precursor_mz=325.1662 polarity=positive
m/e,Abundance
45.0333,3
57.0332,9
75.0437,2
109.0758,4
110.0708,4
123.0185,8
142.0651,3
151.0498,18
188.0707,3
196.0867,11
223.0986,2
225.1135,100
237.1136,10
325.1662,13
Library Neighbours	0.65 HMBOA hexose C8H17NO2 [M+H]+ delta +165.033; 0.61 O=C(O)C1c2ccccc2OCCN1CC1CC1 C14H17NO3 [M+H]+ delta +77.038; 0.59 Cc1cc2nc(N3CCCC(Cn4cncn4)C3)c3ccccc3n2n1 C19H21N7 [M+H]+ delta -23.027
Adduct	[M+H]+
Formula	C18H20N4O2
Fragments	237.1136 C14H13N4+, 225.1135 C13H13N4+, 196.0867 C12H10N3+
Smiles	CN(CC1COCCO1)c1cc(-c2ccccc2)nc2ccnn12
Instrument	Orbitrap ID-X
Collision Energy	45% (normalized)
